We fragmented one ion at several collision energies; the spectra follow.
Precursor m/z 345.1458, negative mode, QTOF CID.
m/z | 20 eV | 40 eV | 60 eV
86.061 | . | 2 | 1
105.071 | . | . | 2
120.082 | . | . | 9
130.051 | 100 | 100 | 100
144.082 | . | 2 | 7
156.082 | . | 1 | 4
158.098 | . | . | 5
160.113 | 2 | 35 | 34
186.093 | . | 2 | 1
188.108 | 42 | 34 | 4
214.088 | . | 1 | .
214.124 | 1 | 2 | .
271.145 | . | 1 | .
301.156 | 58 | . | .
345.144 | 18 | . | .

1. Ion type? [M-H]-
2. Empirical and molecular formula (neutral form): C18H22N2O5
3. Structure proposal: Cc1ccc(N2CCC(C(=O)N3CCOCC3C(=O)O)C2=O)cc1C
